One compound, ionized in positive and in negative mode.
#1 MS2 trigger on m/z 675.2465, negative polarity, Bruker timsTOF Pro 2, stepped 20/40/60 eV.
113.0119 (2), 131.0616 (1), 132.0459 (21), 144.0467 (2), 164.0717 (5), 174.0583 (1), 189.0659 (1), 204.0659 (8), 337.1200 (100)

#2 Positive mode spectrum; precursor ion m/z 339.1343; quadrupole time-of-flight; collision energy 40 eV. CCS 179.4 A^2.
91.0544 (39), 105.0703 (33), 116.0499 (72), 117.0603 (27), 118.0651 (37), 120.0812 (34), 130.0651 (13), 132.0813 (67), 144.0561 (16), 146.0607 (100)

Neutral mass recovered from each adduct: 338.1269 from 675.2465 as [2M-H]-, 338.1270 from 339.1343 as [M+H]+.
Question: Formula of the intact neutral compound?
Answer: C19H18N2O4
Question: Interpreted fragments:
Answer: from the [2M-H]- precursor, 337.1200 C19H17N2O4-; 204.0659 C11H10NO3-; 164.0717 C9H10NO2-; 132.0459 C8H6NO-
Question: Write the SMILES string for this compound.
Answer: N#CCc1ccc(OCC(=O)NC(Cc2ccccc2)C(=O)O)cc1
Question: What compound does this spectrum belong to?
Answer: 2-{2-[4-(cyanomethyl)phenoxy]acetamido}-3-phenylpropanoic acid
